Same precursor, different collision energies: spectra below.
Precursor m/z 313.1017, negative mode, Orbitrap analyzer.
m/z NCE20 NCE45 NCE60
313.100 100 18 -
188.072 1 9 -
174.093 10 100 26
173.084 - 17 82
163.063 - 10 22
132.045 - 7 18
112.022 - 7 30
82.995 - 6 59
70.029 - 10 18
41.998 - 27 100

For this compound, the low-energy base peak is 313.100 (C17H17N2O2S-) and the high-energy base peak is 41.998 (CNO-).
Precursor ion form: [M-H]-. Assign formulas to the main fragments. 174.093 C11H12NO-; 173.084 C11H11NO-; 163.063 C9H9NO2-; 132.045 C8H6NO-; 112.022 C5H6NS-; 82.995 C4H3S-; 70.029 C3H4NO-; 41.998 CNO-. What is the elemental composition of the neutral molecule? C17H18N2O2S. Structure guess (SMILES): O=C(Cc1ccc(NC(=O)C2CC2)cc1)NCc1cccs1.
